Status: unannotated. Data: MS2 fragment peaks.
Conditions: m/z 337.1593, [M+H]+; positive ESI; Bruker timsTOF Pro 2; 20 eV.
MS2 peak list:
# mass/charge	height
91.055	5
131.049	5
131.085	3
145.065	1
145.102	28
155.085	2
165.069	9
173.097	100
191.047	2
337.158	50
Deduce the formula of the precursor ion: C17H25N2O3S+
Peak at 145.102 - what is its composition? C11H13+
The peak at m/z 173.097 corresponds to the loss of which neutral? C5H12N2O2S
Formula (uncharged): C17H24N2O3S
IHD? 7
Enter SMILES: CS(=O)(=O)NC1CCN(C(=O)C2(CCc3ccccc3)CC2)C1
Which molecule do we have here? N-{1-[1-(2-phenylethyl)cyclopropanecarbonyl]pyrrolidin-3-yl}methanesulfonamide
